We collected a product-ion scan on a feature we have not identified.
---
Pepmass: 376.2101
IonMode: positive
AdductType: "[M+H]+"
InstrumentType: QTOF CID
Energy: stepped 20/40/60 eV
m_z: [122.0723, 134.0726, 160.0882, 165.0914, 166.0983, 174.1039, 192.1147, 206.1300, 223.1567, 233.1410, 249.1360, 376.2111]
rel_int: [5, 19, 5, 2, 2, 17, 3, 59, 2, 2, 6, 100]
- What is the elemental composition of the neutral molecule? C17H25N7O3
- Enter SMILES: COCCn1cc(C(=O)NCC2CC(OC)CN2c2cc(C)ncn2)nn1
